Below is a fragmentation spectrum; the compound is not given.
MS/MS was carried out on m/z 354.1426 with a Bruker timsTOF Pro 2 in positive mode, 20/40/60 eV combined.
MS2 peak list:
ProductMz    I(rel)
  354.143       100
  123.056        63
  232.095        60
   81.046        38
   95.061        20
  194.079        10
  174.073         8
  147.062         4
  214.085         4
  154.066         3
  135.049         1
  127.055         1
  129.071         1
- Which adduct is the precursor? [M+H]+
- exact_mass_neutral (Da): 353.1351
- Determine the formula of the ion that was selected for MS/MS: C17H19F3N3O2+
- Peak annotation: 232.095 C11H13F3NO+, 214.085 C11H11F3N+
- What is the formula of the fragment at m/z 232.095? C11H13F3NO+
- Fragment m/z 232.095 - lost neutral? C6H6N2O
- Which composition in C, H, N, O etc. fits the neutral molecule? C17H18F3N3O2
- Candidate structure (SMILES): O=C(CCc1c[nH]cn1)N1CC(O)CC1c1ccccc1C(F)(F)F
